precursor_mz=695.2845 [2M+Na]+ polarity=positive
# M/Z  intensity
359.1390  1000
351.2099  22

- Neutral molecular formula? C17H21FN2O4
- Instrument: Bruker timsTOF Pro 2
- Energy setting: 20/40/60 eV combined
- CCS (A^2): 232.1
